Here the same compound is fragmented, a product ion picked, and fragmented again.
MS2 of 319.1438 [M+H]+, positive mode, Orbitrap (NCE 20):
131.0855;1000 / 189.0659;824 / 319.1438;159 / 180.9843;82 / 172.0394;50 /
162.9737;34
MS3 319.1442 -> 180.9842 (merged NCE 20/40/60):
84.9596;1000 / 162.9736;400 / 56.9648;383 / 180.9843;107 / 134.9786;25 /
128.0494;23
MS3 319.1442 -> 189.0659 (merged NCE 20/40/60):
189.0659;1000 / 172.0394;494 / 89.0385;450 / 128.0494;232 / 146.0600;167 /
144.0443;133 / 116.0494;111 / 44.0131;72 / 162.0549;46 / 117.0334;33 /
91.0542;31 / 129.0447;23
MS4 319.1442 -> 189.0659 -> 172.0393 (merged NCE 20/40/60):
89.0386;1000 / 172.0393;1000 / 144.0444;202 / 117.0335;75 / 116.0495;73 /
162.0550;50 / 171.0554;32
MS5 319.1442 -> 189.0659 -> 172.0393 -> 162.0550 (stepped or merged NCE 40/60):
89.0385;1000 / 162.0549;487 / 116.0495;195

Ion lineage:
C20H19N2O2+ -(C10H10)-> C10H9N2O2+ -(H3N)-> C10H6NO2+
- Formula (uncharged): C20H18N2O2
- Give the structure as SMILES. CC1Cc2ccccc2C1NC(=O)c1c[nH]c(=O)c2ccccc12
